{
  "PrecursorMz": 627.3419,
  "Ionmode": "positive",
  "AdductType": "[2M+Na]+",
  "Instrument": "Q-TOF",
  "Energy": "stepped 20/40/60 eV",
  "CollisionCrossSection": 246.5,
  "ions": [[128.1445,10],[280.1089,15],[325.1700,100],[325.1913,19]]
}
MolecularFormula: C13H26N4O2S. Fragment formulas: 280.1089 C11H19N3NaO2S+; 128.1445 C8H18N+. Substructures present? tertiary amine; sulfonamide; imidazole. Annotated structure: Cc1nc(S(=O)(=O)NC(CC(C)C)CN(C)C)cn1C.
